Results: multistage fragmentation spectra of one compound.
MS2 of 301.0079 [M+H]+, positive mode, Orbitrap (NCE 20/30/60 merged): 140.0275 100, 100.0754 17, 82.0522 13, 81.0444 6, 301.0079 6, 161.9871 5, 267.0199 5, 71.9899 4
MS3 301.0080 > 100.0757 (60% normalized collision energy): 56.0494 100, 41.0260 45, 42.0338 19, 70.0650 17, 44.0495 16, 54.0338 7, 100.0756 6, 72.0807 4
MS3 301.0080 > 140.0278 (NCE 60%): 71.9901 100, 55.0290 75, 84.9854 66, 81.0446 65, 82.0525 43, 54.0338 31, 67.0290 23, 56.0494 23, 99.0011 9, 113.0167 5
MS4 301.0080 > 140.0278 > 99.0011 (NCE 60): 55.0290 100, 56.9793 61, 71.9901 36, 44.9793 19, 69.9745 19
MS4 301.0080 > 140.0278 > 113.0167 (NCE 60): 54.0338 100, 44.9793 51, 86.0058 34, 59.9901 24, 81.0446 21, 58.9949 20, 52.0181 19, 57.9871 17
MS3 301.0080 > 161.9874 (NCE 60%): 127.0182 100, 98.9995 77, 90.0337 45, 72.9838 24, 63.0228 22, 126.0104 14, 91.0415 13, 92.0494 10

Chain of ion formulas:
C11H11Cl2N4S+ -(C6H5Cl2N)-> C5H6N3S+ -(C2H3N)-> C3H3N2S+
C11H11Cl2N4S+ -(C6H5Cl2N)-> C5H6N3S+ -(CHN)-> C4H5N2S+
C11H11Cl2N4S+ -(C5H5N3S)-> C6H6Cl2N+
- Neutral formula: C11H10Cl2N4S
- Enter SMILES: Cc1cc2n(n1)SC(Nc1cc(Cl)ccc1Cl)N2
